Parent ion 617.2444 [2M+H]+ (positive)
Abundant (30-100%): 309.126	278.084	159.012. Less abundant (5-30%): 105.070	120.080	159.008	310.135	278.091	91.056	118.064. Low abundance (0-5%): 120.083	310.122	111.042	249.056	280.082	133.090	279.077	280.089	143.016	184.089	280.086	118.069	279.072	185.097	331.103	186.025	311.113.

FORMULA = C15H20N2O3S
FRAGMENTS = 309.126 C15H21N2O3S+, 159.012 C6H7O3S+, 120.080 C8H10N+, 118.064 C8H8N+, 105.070 C8H9+, 91.056 C7H7+
DIAGNOSTIC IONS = 91.056 = benzyl/tropylium
RDBE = 7
SMILES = CNCc1ccc(CNS(=O)(=O)c2cc(C)oc2C)cc1
NAME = 2,5-dimethyl-N-({4-[(methylamino)methyl]phenyl}methyl)furan-3-sulfonamide
INSTRUMENT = Bruker timsTOF Pro 2
COLLISION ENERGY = 20/40/60 eV combined
CCS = 242.5
